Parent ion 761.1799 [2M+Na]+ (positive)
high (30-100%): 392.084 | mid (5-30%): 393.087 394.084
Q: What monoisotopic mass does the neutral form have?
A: 369.0947
Q: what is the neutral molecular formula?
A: C19H16FN3O2S
Q: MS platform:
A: Bruker timsTOF Pro 2
Q: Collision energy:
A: 20 eV
Q: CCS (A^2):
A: 270.1
